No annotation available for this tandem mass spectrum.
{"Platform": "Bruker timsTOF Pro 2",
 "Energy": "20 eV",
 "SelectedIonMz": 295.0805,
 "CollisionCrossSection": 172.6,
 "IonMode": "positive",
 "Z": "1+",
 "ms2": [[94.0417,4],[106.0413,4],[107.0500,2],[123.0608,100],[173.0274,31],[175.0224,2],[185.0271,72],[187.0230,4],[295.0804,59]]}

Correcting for [M+H]+, the parent compound comes out at 295.0805 - 1.0073 = 294.0732 Da.
Taking C15H15FO3S from the 49 candidates at 10 ppm (+2.1 ppm error, RDBE 8).
Explaining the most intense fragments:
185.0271 C8H9O3S+, loss of C7H7F
173.0274 C7H9O3S+, loss of C8H7F
123.0608 C8H8F+, loss of C7H8O3S
106.0413 C7H6O+, loss of C8H10FO2S
94.0417 C6H6O+, loss of C9H10FO2S
Matched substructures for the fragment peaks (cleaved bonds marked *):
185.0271 *COc1ccc(S(C)(=O)=O)cc1
173.0274 *Oc1ccc(S(C)(=O)=O)cc1
123.0608 *Cc1cc(F)ccc1C
106.0413 *COc1ccc(*)cc1
Taken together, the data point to Cc1ccc(F)cc1COc1ccc(S(C)(=O)=O)cc1 (C15H15FO3S).
